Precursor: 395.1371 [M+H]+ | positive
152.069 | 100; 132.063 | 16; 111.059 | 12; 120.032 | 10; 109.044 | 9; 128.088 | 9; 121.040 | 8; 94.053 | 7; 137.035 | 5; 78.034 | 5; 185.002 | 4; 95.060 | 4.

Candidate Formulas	C15H21F3N4O3S (+3.0 ppm), C16H28FN2O2PS2 (-4.0 ppm), C15H18F4N4O4 (+8.6 ppm); 157 CHNOPSFCl formulas within 10 ppm
Formula	C15H21F3N4O3S
Fragments	185.002 C6H5N2O3S+; 152.069 C6H9F3N+; 132.063 C6H8F2N+; 128.088 C7H11FN+; 121.040 C6H5N2O+; 120.032 C6H4N2O+; 94.053 C5H6N2+; 78.034 C5H4N+
Smiles	CN(C)S(=O)(=O)c1ccc(NC(=O)N2CCC(C(F)(F)F)C2(C)C)nc1
Instrument	Bruker timsTOF Pro 2
Collision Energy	60 eV
Ccs	192.6
